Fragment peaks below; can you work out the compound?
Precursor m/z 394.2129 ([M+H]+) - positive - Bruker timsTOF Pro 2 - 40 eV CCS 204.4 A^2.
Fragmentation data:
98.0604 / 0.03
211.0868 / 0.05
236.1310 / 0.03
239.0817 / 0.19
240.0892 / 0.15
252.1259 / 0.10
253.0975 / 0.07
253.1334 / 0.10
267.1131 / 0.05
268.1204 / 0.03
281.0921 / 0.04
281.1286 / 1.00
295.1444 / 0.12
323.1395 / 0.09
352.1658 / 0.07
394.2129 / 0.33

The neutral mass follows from [M+H]+ as 394.2129 - 1.0073 = 393.2056 Da.
Considering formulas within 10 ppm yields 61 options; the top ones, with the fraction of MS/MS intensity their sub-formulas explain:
C16H32F4NO3P +0.1 ppm, 90%
C23H27N3O3 +1.0 ppm, 100%
C13H25F2N9O3 +2.0 ppm, 83%
C20H31ClF3NO +2.5 ppm, 77%
C18H28ClN7O +3.1 ppm, 83%
Scoring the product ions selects C23H27N3O3 (mass error +1.0 ppm, RDBE 12).
So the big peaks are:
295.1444 C18H19N2O2+, loss of C5H9NO
281.1286 C17H17N2O2+, loss of C6H11NO
253.1334 C16H17N2O+, loss of C7H11NO2
240.0892 C14H12N2O2+, loss of C9H16NO
239.0817 C14H11N2O2+, loss of C9H17NO
Product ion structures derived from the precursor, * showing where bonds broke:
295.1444 *COc1ccc(-c2nc3ccccc3n2CCC)cc1OC
281.1286 *Oc1ccc(-c2nc3ccccc3n2CCC)cc1OC
240.0892 *Oc1ccc(-c2nc3ccccc3n2*)cc1OC
239.0817 *Oc1ccc(-c2nc3ccccc3n2*)cc1OC
Name: 2-[2-methoxy-4-(1-propyl-1H-1,3-benzodiazol-2-yl)phenoxy]-1-(pyrrolidin-1-yl)ethan-1-one; Formula: C23H27N3O3; SMILES: CCCn1c(-c2ccc(OCC(=O)N3CCCC3)c(OC)c2)nc2ccccc21
